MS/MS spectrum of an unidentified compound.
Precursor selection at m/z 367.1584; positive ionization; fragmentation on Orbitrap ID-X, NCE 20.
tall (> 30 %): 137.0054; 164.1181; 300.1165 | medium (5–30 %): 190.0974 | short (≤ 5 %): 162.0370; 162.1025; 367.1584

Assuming [M+H]+, subtracting the adduct gives 367.1584 - 1.0073 = 366.1511 Da for the neutral.
42 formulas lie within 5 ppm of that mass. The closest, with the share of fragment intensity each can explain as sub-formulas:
C10H20F2N10OS +0.2 ppm, 100%
C12H18N10O4 -0.3 ppm, 76%
C20H22N4OS -0.8 ppm, 100%
C12H24ClFN8S -1.6 ppm, 99%
C17H23FN4O2S -4.0 ppm, 100%
Coverage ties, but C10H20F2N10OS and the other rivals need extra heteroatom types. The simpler C20H22N4OS is right (-0.8 ppm; RDBE 12).
Major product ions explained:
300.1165 C16H18N3OS+, loss of C4H5N
190.0974 C10H12N3O+, loss of C10H11NS
164.1181 C9H14N3+, loss of C11H9NOS
137.0054 C7H5OS+, loss of C13H18N4
Identified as c1cccn1C(CC(=O)N1CCN(c2ccccn2)CC1)c1cccs1 (molecular formula C20H22N4OS).
